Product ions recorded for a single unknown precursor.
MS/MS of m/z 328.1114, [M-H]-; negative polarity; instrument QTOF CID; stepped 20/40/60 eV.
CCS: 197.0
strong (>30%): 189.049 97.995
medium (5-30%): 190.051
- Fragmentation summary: 189.049 C10H9N2S-; 97.995 C3H2N2S-
- Fragment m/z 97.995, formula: C3H2N2S-
- What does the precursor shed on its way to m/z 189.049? C7H9NO2
- Empirical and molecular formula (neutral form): C17H19N3O2S
- What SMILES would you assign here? O=C(Nc1nc(Cc2ccccc2)cs1)NC1C=CC(CO)C1
